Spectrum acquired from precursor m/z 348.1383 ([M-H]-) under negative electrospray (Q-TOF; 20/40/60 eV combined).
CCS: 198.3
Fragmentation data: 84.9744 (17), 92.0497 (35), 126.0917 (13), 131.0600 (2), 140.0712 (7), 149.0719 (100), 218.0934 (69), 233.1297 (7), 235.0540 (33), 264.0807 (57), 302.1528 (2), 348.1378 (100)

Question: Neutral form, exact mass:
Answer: 349.1460
Question: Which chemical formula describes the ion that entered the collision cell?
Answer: C17H22N3O3S-
Question: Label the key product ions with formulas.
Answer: 264.0807 C12H14N3O2S-, 235.0540 C11H11N2O2S-, 233.1297 C13H17N2O2-, 218.0934 C11H12N3O2-, 149.0719 C8H9N2O-, 126.0917 C7H12NO-, 92.0497 C6H6N-, 84.9744 C3HOS-
Question: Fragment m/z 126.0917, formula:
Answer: C7H12NO-
Question: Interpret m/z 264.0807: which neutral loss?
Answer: C5H8O
Question: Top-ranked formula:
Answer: C17H23N3O3S
Question: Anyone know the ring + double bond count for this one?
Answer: 8
Question: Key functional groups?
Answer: amide; thioether; benzene ring
Question: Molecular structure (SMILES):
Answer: CCC(C)C(=O)N1CSCC1C(=O)Nc1ccc(C(=O)NC)cc1
